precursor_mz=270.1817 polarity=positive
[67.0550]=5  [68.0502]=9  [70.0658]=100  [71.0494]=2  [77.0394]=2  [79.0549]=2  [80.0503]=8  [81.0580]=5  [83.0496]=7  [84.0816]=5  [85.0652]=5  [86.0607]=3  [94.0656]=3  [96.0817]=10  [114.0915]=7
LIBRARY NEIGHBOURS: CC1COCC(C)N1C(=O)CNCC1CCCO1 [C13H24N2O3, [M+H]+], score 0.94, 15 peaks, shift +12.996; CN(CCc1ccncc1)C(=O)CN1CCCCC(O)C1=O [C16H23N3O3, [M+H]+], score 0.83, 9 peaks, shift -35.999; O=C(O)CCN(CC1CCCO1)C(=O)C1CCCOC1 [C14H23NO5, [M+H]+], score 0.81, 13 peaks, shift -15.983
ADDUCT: [M+H]+
NEUTRAL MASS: 269.1739
CANDIDATE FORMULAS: C13H23N3O3 (+1.8 ppm), C10H24FN3O4 (-2.5 ppm), C11H25F2N3S (+2.6 ppm); 8 CHNOPSFCl formulas within 10 ppm
FORMULA: C13H23N3O3
SMILES: C1(CNCC(=O)N2CCCC2C(=O)NC)CCCO1
INSTRUMENT: Bruker timsTOF Pro 2
COLLISION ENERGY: 60 eV
CCS: 165.4
